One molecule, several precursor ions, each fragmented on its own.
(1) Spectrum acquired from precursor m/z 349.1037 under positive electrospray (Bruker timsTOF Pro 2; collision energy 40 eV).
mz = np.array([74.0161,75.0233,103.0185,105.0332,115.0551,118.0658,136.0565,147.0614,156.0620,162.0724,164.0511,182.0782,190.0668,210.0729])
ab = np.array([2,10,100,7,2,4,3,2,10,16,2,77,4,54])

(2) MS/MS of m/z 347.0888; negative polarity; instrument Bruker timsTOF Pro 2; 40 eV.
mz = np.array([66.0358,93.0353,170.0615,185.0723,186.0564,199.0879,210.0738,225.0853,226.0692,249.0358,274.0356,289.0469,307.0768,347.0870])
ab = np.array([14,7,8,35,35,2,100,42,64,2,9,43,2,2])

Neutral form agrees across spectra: 348.0964 from 349.1037 as [M+H]+, 348.0961 from 347.0888 as [M-H]-.
Formula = C14H18F2N2O4S
Fragments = from the [M+H]+ precursor, 210.0729 C11H10F2NO+; 182.0782 C10H10F2N+; 118.0658 C5H9FNO+; 105.0332 C7H5O+; 75.0233 C6H3+
Smiles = CC(O)CNS(=O)(=O)c1ccc(C(=O)N2CC(F)C(F)C2)cc1
Name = 4-[(3R,4S)-3,4-difluoropyrrolidine-1-carbonyl]-N-(2-hydroxypropyl)benzene-1-sulfonamide
